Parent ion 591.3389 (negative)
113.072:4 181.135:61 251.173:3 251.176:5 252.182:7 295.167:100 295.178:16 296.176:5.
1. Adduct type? [2M-H]-
2. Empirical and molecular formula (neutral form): C15H24N2O4
3. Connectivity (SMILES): CCCC(=O)N1CCCC1C(=O)N1CCCC(C(=O)O)C1
4. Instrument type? Bruker timsTOF Pro 2
5. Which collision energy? stepped 20/40/60 eV
6. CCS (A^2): 240.4
